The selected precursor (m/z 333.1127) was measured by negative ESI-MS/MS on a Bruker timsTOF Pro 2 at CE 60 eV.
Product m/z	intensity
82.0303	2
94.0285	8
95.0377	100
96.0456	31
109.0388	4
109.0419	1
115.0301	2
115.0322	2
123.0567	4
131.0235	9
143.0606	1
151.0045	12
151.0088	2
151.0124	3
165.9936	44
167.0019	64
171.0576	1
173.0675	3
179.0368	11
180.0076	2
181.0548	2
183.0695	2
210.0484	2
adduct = [M-H]-
candidate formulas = C19H20F2OS (-0.9 ppm), C16H19ClN4O2 (+1.0 ppm), C12H25F2O4PS (+6.1 ppm); 76 CHNOPSFCl formulas within 10 ppm
formula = C16H19ClN4O2
fragments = 167.0019 C7H4ClN2O-, 165.9936 C7H3ClN2O-, 131.0235 C7H3N2O-, 123.0567 C6H7N2O-, 94.0285 C5H4NO-
smiles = CCCNc1ccc(Cl)cc1NC(=O)Cn1nc(C)ccc1=O
